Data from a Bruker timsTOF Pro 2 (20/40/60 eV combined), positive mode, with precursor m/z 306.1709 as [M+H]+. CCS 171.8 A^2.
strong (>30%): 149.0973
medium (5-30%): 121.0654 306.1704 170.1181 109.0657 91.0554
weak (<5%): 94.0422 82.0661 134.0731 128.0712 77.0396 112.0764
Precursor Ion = C17H24NO4+
Formula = C17H23NO4
Smiles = COc1ccc(C(C)(C)C(=O)N2CCC(C(=O)O)CC2)cc1
